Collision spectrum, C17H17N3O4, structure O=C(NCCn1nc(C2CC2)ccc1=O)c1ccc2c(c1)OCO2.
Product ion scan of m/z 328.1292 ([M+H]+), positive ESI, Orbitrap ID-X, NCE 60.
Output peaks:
149.0231 100
192.0654 11
121.0281 5
65.0382 5
139.0387 5
163.0864 4
